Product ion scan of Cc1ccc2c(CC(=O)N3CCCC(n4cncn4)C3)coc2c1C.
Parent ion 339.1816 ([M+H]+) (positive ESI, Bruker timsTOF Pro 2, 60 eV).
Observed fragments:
major (30-100%)	84.081, 159.081
moderate (5-30%)	91.055, 115.055, 116.062, 129.070, 131.086
minor (0-5%)	82.066, 103.055, 128.063, 144.058, 173.096
Collision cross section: 170.2
